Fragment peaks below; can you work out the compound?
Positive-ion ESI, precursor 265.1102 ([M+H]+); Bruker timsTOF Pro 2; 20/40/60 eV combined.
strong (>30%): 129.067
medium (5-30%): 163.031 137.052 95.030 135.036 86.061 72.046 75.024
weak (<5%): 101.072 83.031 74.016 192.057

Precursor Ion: C12H14FN4O2+
Formula: C12H13FN4O2
Name: 2-{[3-(4-fluorophenyl)-1,2,4-oxadiazol-5-yl]amino}-N,N-dimethylacetamide
Smiles: CN(C)C(=O)CNc1nc(-c2ccc(F)cc2)no1
